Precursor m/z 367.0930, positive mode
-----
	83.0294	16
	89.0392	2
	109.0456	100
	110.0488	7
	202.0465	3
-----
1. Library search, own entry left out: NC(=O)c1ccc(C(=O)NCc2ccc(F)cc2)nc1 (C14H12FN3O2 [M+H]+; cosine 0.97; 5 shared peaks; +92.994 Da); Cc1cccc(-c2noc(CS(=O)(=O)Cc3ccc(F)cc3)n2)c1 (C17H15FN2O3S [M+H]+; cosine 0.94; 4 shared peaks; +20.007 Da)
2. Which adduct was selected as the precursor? [M+H]+
3. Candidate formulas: C10H22ClF2N4O2PS (-0.1 ppm), C17H16F2N2O3S (+2.1 ppm), C14H15ClF4N4O (-3.6 ppm), C13H20F5O2PS (+4.2 ppm), C9H13ClF2N10O2 (-6.1 ppm); 154 CHNOPSFCl formulas within 10 ppm
4. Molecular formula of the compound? C17H16F2N2O3S
5. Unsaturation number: 10
6. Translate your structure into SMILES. O=C(NCc1ccc(F)cc1)c1ccc(F)c(S(=O)(=O)N2CCC2)c1
7. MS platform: Bruker timsTOF Pro 2
8. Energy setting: 60 eV
9. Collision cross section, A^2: 189.4
